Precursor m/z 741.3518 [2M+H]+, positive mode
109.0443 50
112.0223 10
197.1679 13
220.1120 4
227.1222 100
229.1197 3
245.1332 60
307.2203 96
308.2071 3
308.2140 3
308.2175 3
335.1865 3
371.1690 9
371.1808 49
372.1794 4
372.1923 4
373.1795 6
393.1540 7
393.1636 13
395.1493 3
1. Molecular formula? C18H27FN2O3S
2. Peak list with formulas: 109.0443 C7H6F+
3. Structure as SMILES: CC(C)C(C)NC(=O)C1CCN(S(=O)(=O)Cc2ccc(F)cc2)CC1
4. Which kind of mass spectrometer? Bruker timsTOF Pro 2
5. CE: 40 eV
6. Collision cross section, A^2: 274.6
